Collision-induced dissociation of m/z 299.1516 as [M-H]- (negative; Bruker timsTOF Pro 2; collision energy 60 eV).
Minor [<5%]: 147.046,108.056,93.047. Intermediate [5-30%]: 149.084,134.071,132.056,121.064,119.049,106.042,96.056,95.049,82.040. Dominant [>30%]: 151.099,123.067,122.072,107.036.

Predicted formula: C16H20N4O2. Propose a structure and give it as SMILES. Cc1nc(C2CCCN2C(=O)CCc2cccc(O)c2)n[nH]1.
